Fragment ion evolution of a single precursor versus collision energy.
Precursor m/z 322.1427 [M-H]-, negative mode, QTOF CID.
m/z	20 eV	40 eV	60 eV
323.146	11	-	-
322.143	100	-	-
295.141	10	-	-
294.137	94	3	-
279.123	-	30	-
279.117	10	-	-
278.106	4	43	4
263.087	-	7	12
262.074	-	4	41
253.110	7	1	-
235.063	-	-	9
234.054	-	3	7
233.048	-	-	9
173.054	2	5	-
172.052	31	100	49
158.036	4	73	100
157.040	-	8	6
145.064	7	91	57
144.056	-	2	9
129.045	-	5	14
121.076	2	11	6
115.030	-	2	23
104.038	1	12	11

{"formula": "C16H17N7O", "smiles": "Cc1nnnn1-c1cccc(NC(=O)c2ccc(N(C)C)nc2)c1", "name": "6-(dimethylamino)-N-[3-(5-methyl-1H-1,2,3,4-tetrazol-1-yl)phenyl]pyridine-3-carboxamide"}
